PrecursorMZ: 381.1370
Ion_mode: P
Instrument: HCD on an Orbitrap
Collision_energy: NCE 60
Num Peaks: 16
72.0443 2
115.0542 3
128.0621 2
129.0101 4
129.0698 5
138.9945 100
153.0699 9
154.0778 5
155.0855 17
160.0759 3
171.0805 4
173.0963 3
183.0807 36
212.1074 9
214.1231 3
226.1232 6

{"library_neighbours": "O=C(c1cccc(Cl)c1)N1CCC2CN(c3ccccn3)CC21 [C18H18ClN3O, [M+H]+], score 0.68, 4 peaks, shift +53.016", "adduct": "[M+H]+", "neutral_mass": "380.1292", "candidate_formulas": "C22H21ClN2O2 (+1.5 ppm), C12H19ClF2N8O2 (+2.5 ppm), C11H19F2N8O3P (+3.0 ppm); 67 CHNOPSFCl formulas within 5 ppm", "formula": "C22H21ClN2O2", "fragments": "183.0807 C13H11O+, 155.0855 C12H11+, 138.9945 C7H4ClO+", "groups": "amide; benzene ring; aryl chloride", "smiles": "O=C(c1ccc(Cl)cc1)N1CCC(=Cc2ccc(C3=NCCO3)cc2)CC1"}
